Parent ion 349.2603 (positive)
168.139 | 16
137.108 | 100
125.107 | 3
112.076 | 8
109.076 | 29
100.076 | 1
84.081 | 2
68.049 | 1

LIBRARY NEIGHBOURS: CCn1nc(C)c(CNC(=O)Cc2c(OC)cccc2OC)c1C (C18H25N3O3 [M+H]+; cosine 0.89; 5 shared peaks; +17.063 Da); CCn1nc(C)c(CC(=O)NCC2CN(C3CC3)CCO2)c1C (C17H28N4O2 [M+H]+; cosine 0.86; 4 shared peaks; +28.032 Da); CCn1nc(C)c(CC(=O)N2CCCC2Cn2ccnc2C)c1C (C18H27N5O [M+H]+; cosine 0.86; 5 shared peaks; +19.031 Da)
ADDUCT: [M+H]+
NEUTRAL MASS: 348.2525
CANDIDATE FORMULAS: C19H32N4O2 (+1.4 ppm), C17H37N2O3P (-3.3 ppm), C14H33ClN8 (+3.9 ppm); 14 CHNOPSFCl formulas within 10 ppm
FORMULA: C19H32N4O2
FRAGMENTS: 168.139 C10H18NO+, 137.108 C8H13N2+, 112.076 C6H10NO+, 109.076 C6H9N2+
DIAGNOSTIC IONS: 84.081 = tetrahydropyridinium (piperidine type)
SMILES: Cc1nn(CC)c(C)c1CNC(=O)C(CC(C)C)N1CCCCC1=O
NAME: N-[(1-ethyl-3,5-dimethyl-1H-pyrazol-4-yl)methyl]-4-methyl-2-(2-oxopiperidin-1-yl)pentanamide
INSTRUMENT: Bruker timsTOF Pro 2
COLLISION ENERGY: 40 eV
CCS: 186.8
